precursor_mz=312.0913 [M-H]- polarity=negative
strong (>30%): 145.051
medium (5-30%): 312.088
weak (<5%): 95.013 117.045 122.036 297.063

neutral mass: 313.0997
formula: C15H15N5OS
rdbe: 11
smiles: n1ccncc1-c1ccn(CCNC(=O)Cc2ccsc2)n1
instrument: Orbitrap ID-X
collision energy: stepped or merged NCE 20/30/60
